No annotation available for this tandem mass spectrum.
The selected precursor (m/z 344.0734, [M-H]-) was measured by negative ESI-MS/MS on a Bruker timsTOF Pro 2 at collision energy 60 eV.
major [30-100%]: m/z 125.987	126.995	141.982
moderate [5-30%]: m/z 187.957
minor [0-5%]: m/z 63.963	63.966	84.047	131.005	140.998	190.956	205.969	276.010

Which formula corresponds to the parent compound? C15H20ClNO4S
Any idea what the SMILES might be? O=S(=O)(NC1CCOC1)c1cc(Cl)ccc1OCCC1CC1
